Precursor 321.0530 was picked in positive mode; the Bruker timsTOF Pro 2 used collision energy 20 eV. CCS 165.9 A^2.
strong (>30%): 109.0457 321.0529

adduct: [M+H]+
neutral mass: 320.0453
formula: C15H13FN2OS2
fragments: 109.0457 C7H6F+
diagnostic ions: 109.0457 = fluorobenzyl
rdbe: 10
smiles: CCn1c(SCc2cccc(F)c2)nc2ccsc2c1=O
